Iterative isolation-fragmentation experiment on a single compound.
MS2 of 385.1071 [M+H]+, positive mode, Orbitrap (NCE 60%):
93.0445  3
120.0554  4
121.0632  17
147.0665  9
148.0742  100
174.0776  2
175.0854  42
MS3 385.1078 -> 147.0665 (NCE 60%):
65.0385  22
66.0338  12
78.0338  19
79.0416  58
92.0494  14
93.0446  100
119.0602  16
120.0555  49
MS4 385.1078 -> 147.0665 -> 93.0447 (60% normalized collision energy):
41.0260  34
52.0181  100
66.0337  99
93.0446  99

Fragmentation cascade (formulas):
C17H17N6O3S+ -(C10H10N2O3S)-> C7H7N4+ -(C2H2N2)-> C5H5N2+
Which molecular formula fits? C17H16N6O3S
Suggested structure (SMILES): Cn1cnnc1-c1cncc(NS(=O)(=O)c2ccc3c(c2)CCC(=O)N3)c1
